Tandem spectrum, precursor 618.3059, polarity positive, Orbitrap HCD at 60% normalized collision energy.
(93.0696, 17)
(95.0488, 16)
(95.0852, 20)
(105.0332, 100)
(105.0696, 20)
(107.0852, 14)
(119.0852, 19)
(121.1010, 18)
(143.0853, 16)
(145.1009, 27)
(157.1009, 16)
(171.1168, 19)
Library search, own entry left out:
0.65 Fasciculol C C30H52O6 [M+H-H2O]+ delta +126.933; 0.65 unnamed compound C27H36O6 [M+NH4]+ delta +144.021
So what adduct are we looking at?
[M+NH4]+
Empirical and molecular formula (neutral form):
C36H40O8
Any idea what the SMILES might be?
CC(=O)OC12CC(C)C(OC(=O)c3ccccc3)C1C=C(C)C(OC(=O)c1ccccc1)CC(=O)C(C)(C)C=CC(C)C2=O
